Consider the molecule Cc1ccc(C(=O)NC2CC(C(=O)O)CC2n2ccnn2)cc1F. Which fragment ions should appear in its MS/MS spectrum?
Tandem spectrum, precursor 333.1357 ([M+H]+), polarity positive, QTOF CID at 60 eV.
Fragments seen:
Intense, > 30 %: [109.046 [C7H6F+]; 137.041 [C8H6FO+]]
Moderate, 5–30 %: [83.030]
Faint, ≤ 5 %: [137.053; 89.039 [C7H5+]; 127.056]
